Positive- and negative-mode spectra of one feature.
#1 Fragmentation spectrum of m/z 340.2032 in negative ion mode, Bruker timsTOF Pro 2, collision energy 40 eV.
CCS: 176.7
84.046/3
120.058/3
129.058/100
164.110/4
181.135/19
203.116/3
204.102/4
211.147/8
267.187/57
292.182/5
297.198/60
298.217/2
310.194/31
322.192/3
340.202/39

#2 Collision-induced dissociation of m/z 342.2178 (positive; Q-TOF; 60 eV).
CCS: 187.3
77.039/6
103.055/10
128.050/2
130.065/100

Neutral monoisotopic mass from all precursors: 341.2105 from 340.2032 as [M-H]-, 341.2105 from 342.2178 as [M+H]+.
1. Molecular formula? C20H27N3O2
2. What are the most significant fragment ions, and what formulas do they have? from the [M-H]- precursor, 310.194 C19H24N3O-; 297.198 C19H25N2O-; 267.187 C18H23N2-; 181.135 C10H17N2O-; 129.058 C9H7N-
3. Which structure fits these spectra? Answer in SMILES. NC(=O)C1CCOC1CC1CCN(Cc2cccc3[nH]ccc23)CC1
4. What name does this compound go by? (2R,3R)-2-({1-[(1H-indol-4-yl)methyl]piperidin-4-yl}methyl)oxolane-3-carboxamide
